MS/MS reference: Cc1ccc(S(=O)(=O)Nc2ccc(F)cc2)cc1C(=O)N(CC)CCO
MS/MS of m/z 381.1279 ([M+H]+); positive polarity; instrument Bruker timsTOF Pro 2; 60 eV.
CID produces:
> 30 %: 118.0417 [C8H6O+],111.0483,90.0466 [C7H6+],89.0389 [C7H5+]
5–30 %: 202.0669,198.0712,189.1150 [C12H15NO+],185.0640,174.0712
≤ 5 %: 200.0868,199.0782,188.1067 [C12H14NO+],183.0612,174.0914 [C11H12NO+],173.0800,162.0683,153.0704,147.0603,110.0407 [C6H5FN+],83.0292
Ion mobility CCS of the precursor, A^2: 185.5
